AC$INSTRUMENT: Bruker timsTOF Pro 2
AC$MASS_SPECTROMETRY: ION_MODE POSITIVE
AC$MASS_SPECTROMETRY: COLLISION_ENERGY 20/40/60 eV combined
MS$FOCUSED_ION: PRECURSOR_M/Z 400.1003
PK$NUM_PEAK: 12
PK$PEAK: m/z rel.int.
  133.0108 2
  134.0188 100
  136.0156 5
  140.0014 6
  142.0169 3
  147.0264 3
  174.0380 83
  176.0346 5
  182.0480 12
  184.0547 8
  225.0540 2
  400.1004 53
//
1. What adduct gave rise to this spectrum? [M+H]+
2. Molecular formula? C19H18ClN5OS
3. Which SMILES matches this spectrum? O=C(NCc1nc(-c2ccccc2)cs1)c1nc(N2CCCC2)ncc1Cl
4. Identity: 5-chloro-N-[(4-phenyl-1,3-thiazol-2-yl)methyl]-2-(pyrrolidin-1-yl)pyrimidine-4-carboxamide
